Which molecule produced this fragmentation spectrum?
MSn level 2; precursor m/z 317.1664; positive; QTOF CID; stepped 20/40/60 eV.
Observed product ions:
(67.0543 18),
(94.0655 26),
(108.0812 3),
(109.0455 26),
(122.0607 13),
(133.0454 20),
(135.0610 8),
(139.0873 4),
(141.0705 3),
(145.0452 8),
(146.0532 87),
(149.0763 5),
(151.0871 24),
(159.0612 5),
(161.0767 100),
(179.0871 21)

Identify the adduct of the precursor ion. [M+H]+. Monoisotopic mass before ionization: 316.1587. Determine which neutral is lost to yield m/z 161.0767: C7H12N2O2. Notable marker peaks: 109.0455 = fluorobenzyl. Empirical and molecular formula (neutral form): C18H21FN2O2. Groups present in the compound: amide, nitrile, benzene ring, aryl fluoride. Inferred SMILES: N#CC1(C(=O)NCC2CCOC2c2ccc(F)cc2)CCCC1.
